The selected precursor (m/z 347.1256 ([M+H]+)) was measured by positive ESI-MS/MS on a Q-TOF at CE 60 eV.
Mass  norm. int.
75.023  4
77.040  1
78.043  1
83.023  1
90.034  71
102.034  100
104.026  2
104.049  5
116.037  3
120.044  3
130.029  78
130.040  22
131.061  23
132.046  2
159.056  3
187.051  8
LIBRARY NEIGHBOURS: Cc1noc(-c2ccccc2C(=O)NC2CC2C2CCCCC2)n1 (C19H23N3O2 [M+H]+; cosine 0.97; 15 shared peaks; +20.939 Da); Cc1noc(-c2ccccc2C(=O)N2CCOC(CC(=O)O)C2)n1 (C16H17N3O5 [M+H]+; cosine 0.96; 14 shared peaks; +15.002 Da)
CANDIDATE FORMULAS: C14H25ClF2O3S (+0.6 ppm), C18H14N6O2 (+1.4 ppm), C16H13F3N6 (+8.5 ppm); 89 CHNOPSFCl formulas within 10 ppm
FORMULA: C18H14N6O2
RDBE: 15
SMILES: Cc1noc(-c2ccccc2C(=O)Nc2cccc(-c3nnc[nH]3)c2)n1
NAME: 2-(3-methyl-1,2,4-oxadiazol-5-yl)-N-[3-(4H-1,2,4-triazol-3-yl)phenyl]benzamide
